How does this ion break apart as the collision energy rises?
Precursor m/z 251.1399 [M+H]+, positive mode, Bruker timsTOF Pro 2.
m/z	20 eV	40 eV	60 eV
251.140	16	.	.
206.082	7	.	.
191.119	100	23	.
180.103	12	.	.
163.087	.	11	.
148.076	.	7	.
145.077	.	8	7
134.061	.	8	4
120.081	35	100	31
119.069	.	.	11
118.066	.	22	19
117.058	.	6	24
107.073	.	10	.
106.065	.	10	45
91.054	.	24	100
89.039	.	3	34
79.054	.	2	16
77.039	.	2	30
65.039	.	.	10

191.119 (C11H15N2O+) dominates at low energy and 91.054 (C7H7+) at high energy.
Formula	C13H18N2O3
Smiles	c1(C(=O)NCC)ccc(C)c(NCC(=O)OC)c1
Name	methyl 2-{[5-(ethylcarbamoyl)-2-methylphenyl]amino}acetate
